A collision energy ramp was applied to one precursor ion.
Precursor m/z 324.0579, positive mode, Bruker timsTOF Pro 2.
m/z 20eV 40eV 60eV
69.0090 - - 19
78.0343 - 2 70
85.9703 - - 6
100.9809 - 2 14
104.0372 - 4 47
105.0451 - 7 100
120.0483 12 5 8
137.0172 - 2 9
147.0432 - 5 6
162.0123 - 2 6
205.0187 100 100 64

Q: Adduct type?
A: [M+H]+
Q: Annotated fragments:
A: 205.0187 C8H5N4OS+; 120.0483 C4H10NOS+; 78.0343 C5H4N+; 69.0090 C2HN2O+
Q: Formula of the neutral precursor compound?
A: C12H13N5O2S2
Q: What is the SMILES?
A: O=C(Nc1nnc(-c2ccccn2)s1)N1CCS(=O)CC1
